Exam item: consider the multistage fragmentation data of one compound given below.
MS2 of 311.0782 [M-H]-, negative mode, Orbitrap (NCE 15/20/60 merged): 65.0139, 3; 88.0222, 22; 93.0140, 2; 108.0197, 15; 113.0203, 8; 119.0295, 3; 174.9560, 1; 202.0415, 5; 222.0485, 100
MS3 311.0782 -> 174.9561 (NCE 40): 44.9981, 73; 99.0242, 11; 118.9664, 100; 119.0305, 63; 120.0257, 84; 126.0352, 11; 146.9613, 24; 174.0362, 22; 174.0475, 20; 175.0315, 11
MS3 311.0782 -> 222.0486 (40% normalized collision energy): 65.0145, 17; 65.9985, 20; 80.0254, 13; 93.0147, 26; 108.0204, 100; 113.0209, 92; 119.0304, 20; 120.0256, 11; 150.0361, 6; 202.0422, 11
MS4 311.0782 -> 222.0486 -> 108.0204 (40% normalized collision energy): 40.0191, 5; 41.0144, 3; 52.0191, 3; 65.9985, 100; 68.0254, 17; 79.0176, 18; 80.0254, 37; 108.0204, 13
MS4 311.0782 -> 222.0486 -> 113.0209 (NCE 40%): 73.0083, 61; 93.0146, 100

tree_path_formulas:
C13H13F2N4OS- -(C3H7NS)-> C10H6F2N3O- -(C6H4F2)-> C4H2N3O-
C13H13F2N4OS- -(C3H7NS)-> C10H6F2N3O- -(C4H3N3O)-> C6H3F2-
- Empirical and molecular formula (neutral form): C13H14F2N4OS
- Give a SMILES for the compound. CC(C(N)=S)C(O)(Cn1cncn1)c1cc(F)ccc1F
